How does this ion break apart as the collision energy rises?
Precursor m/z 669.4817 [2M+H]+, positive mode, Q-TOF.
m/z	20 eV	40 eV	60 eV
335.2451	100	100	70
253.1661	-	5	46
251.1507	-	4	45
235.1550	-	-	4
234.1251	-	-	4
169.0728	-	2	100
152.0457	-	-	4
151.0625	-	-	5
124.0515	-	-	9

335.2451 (C18H31N4O2+) dominates at low energy and 169.0728 (C6H9N4O2+) at high energy.
Fragments	335.2451 C18H31N4O2+, 253.1661 C12H21N4O2+, 251.1507 C12H19N4O2+, 169.0728 C6H9N4O2+
Formula	C18H30N4O2
Smiles	CC(NC(=O)c1cnn(CC(=O)NC2CCCCC2)c1)C(C)(C)C
Name	1-[(cyclohexylcarbamoyl)methyl]-N-(3,3-dimethylbutan-2-yl)-1H-pyrazole-4-carboxamide
